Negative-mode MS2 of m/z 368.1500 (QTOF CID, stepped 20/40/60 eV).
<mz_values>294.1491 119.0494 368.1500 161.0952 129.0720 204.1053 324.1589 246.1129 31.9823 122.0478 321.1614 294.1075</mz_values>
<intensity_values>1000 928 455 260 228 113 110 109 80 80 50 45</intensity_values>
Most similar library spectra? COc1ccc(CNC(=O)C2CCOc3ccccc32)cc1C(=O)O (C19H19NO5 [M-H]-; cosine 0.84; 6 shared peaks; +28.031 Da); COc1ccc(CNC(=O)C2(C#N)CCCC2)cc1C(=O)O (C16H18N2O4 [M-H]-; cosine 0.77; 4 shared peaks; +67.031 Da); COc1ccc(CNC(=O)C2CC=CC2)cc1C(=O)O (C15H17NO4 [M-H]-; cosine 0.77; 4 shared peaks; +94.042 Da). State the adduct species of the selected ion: [M-H]-. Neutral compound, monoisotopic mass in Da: 369.1576. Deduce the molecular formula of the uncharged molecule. C21H23NO5. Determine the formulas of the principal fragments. 294.1491 C19H20NO2-, 129.0720 C10H9-, 119.0494 C8H7O-. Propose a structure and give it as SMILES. C1COCCC1(C(=O)NCc1ccc(OC)c(C(=O)O)c1)c1ccccc1. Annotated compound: 2-methoxy-5-{[(4-phenyloxan-4-yl)formamido]methyl}benzoic acid.
